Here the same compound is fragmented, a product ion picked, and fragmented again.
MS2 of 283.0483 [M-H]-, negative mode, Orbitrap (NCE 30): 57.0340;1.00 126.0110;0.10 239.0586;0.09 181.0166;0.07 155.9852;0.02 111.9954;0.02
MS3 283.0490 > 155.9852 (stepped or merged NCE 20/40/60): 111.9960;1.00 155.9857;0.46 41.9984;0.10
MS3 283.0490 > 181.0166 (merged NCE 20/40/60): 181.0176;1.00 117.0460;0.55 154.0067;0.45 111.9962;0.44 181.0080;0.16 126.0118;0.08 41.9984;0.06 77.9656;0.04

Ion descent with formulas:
C12H12ClN2O4- -(C4H6O3)-> C8H6ClN2O-
FORMULA	C12H13ClN2O4
SMILES	O=C(O)CC1COCCN1C(=O)c1ccc(Cl)cn1
